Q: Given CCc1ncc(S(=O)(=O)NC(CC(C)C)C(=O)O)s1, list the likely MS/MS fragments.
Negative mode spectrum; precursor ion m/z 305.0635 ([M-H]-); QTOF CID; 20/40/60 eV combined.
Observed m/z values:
m/z 77.966; 28% [NO2S-] / 112.022; 75% [C5H6NS-] / 175.984; 56% [C5H6NO2S2-] / 190.995; 100% [C5H7N2O2S2-] / 305.064; 85% [C11H17N2O4S2-]
